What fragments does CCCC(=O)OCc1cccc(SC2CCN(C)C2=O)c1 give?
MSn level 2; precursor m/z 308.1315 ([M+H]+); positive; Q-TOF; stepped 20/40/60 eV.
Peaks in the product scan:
mz,intensity,formula
68.051,19,C4H6N+
77.039,3,C6H5+
78.048,3,C6H6+
91.054,10,C7H7+
96.045,16,C5H6NO+
121.011,7,C7H5S+
123.027,9,C7H7S+
129.071,8,C10H9+
130.078,6,C10H10+
131.086,3,C10H11+
137.043,24,C8H9S+
148.034,4,C9H8S+
161.044,4,C10H9S+
163.059,26,C10H11S+
165.074,49,C10H13S+
175.058,48,C11H11S+
191.054,7,C11H11OS+
192.085,100,C11H14NS+
203.053,4,C12H11OS+
220.080,56,C12H14NOS+
Collision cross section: 167.7
